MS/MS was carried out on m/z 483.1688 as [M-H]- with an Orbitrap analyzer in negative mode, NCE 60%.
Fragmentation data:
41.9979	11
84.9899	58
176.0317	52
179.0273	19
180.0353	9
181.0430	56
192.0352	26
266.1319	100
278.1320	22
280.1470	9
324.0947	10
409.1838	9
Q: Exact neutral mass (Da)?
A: 484.1756
Q: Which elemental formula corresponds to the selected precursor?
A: C22H26F3N4O3S-
Q: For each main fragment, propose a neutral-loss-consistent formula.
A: 41.9979 CNO-
Q: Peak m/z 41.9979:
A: CNO-
Q: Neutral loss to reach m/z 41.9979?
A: C21H26F3N3O2S
Q: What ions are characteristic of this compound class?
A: 41.9979 = cyanate
Q: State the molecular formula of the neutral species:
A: C22H27F3N4O3S
Q: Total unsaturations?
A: 10
Q: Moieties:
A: amide, tertiary amine, thioether, benzene ring, pyrimidine, trifluoromethyl
Q: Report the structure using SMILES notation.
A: CN(C)CCCn1c2c(c(SCC(=O)Nc3ccc(OC(F)(F)F)cc3)nc1=O)CCCC2
